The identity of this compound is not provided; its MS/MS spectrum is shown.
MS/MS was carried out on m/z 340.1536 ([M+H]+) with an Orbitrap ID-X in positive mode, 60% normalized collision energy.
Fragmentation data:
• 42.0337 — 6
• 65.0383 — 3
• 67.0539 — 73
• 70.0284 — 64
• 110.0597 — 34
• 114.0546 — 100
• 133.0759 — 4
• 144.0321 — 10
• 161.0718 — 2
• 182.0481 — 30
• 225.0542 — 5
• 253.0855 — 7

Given [M+H]+, one obtains M = 340.1536 - 1.0073 = 339.1463 Da.
Formula: C15H22ClN5O2, +0.4 ppm, RDBE 7 (one of 26 candidates at 5 ppm).
My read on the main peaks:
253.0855 C11H14ClN4O+, loss of morpholine (C4H9NO)
182.0481 C8H9ClN3+, loss of C7H14N2O2
144.0321 C5H7ClN3+, loss of C10H16N2O2
114.0546 C5H8NO2+, loss of C10H15ClN4
110.0597 C6H8NO+, loss of C9H15ClN4O
70.0284 C3H4NO+, loss of C12H19ClN4O
67.0539 C5H7+, loss of C10H16ClN5O2
Annotated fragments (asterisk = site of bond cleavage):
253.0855 *C(=O)N1CCC(N(C)c2ncc(Cl)cn2)CC1
144.0321 *N(C)c1ncc(Cl)cn1
114.0546 *C(=O)N1CCOCC1
110.0597 *C(=O)N1CCC(*)CC1
The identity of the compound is CN(c1ncc(Cl)cn1)C1CCN(C(=O)N2CCOCC2)CC1, formula C15H22ClN5O2.
